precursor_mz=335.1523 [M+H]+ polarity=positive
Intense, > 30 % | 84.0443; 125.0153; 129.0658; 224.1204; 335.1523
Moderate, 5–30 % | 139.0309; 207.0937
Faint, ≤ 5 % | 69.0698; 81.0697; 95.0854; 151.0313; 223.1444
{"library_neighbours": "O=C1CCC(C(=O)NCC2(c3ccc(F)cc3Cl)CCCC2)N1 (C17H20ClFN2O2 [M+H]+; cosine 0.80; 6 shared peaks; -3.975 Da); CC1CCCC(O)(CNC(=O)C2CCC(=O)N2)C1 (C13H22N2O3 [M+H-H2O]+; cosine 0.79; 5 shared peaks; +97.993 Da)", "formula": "C18H23ClN2O2", "diagnostic_ions": "125.0153 = chlorobenzyl", "smiles": "O=C1CCC(C(=O)NCC2(c3ccc(Cl)cc3)CCCCC2)N1", "instrument": "Orbitrap ID-X", "collision_energy": "20% (normalized)"}
